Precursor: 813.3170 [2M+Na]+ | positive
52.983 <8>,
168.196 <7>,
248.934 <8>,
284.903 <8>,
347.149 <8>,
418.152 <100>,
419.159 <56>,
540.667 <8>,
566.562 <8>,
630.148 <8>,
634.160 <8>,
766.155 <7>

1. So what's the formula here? C22H22FN3O3
2. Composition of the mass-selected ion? C44H44F2N6NaO6+
3. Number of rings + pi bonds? 13
4. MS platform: Bruker timsTOF Pro 2
5. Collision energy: stepped 20/40/60 eV
6. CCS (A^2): 282.4
